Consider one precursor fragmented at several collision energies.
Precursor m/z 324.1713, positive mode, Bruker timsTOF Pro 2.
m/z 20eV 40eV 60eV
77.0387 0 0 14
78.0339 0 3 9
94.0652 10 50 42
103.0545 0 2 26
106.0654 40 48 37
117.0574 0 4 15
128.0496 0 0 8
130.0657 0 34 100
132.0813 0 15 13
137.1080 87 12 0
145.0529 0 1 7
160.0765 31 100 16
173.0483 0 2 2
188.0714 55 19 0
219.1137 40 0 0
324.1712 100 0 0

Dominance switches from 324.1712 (C19H22N3O2+) to 130.0657 (C9H8N+) across the collision energy range.
- How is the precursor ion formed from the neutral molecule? [M+H]+
- What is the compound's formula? C19H21N3O2
- Translate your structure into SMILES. COc1cccc2[nH]cc(CC(=O)N(C)CCc3ccccn3)c12
